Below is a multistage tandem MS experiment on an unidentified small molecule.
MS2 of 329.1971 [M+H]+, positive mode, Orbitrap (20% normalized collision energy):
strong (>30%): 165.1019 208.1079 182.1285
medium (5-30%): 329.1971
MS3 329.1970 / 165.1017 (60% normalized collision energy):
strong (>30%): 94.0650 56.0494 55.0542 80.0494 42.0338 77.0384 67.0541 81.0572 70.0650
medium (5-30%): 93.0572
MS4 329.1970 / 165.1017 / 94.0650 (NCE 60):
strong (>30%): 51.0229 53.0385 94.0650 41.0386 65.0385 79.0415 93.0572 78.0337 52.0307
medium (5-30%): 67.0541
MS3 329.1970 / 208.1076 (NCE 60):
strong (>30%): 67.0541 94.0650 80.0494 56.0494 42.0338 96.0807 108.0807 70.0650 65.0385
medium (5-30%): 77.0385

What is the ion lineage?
C18H25N4O2+, minus C9H12N2O gives C9H13N2O+, minus C3H5NO gives C6H8N+
C18H25N4O2+, minus C8H11N gives C10H14N3O2+
{"formula": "C18H24N4O2", "smiles": "Cc1c(C2CCN(C(=O)NCCc3ccccc3)CC2)noc1N", "name": "4-(5-AMINO-4-METHYL-1,2-OXAZOL-3-YL)-N-(2-PHENYLETHYL)PIPERIDINE-1-CARBOXAMIDE"}
